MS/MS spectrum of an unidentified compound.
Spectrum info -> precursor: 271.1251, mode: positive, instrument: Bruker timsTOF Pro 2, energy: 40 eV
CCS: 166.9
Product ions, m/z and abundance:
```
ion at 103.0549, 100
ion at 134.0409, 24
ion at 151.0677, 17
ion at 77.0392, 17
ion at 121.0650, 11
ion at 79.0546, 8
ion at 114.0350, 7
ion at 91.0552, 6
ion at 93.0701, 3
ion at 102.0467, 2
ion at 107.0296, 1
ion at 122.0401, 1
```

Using [M+H]+, the arithmetic 271.1251 - 1.0073 gives 270.1178 Da for M.
Elemental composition C16H15FN2O (+3.6 ppm, RDBE 10), picked from 23 formulas within 10 ppm.
Fragment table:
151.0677 C8H8FN2+, loss of C8H8O
134.0409 C8H5FN+, loss of C8H11NO
121.0650 C8H9O+, loss of C8H7FN2
79.0546 C6H7+, loss of C10H9FN2O
The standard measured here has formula C16H15FN2O and structure N#Cc1cc(CNC(CO)c2ccccc2)ccc1F.
